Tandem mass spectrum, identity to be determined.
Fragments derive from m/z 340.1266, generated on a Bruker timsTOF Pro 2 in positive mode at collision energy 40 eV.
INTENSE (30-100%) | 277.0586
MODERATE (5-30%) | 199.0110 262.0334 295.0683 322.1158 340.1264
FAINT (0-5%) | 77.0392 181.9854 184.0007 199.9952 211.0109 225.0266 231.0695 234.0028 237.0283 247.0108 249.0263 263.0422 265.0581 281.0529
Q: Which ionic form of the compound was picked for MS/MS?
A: [M+H]+
Q: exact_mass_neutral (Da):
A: 339.1188
Q: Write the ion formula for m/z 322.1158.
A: C14H20N5S2+
Q: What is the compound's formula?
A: C14H21N5OS2
Q: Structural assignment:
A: CSc1nc2ncnc(N3CCCC(O)(CN(C)C)C3)c2s1
